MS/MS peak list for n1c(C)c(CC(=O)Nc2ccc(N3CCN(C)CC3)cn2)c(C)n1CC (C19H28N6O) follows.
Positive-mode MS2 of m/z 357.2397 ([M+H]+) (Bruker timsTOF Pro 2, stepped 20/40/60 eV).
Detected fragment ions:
peaks <- data.frame(mz = c(97.0765, 109.0766, 136.0875, 137.0715, 137.1080, 165.1030, 193.1456, 357.2404),
  intensity = c(29, 348, 54, 20, 648, 255, 275, 999))
Collision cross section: 197.1
